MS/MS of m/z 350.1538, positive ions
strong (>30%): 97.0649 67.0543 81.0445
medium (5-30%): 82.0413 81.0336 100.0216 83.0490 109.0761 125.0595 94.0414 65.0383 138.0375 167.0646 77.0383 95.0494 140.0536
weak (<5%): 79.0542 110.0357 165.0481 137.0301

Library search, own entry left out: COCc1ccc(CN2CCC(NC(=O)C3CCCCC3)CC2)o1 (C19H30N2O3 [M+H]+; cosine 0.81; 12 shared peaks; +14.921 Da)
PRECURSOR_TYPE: [M+H]+
Exact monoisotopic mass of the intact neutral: 349.1460
Possible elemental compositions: C17H23N3O3S (+1.5 ppm), C13H27F3NO2PS (+3.7 ppm), C16H28ClNO3S (-3.8 ppm), C18H16FN7 (+4.0 ppm); 61 CHNOPSFCl formulas within 10 ppm
Formula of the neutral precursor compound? C17H23N3O3S
What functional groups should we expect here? amide; methoxy; tertiary amine; pyrrolidine; furan; thiazole
Structure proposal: COCc1ccc(CN2CCC(NC(C)=O)(c3nc(C)cs3)C2)o1
Instrument: Bruker timsTOF Pro 2
Collision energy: 60 eV
CCS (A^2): 181.9
